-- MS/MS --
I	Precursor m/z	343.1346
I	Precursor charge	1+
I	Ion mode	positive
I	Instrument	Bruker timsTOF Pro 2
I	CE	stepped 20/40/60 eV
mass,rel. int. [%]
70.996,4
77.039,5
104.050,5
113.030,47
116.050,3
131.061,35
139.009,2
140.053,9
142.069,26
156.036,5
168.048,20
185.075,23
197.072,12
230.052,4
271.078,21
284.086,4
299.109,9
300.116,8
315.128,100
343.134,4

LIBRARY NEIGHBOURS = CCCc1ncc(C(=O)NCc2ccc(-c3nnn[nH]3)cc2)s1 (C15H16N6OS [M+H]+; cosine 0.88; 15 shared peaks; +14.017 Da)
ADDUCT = [M+H]+
CANDIDATE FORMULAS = C14H25Cl2FN2O2 (-1.1 ppm), C16H18N6OS (+3.0 ppm), C12H18N6O6 (-4.3 ppm), C10H20ClF5N4O (+8.0 ppm), C17H23FO4S (-8.1 ppm); 73 CHNOPSFCl formulas within 10 ppm
FORMULA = C16H18N6OS
GROUPS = amide; benzene ring; thiazole
SMILES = CCCc1nc(C)c(C(=O)NCc2ccc(-c3nnn[nH]3)cc2)s1
NAME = 4-methyl-2-propyl-N-{[4-(1H-1,2,3,4-tetrazol-5-yl)phenyl]methyl}-1,3-thiazole-5-carboxamide
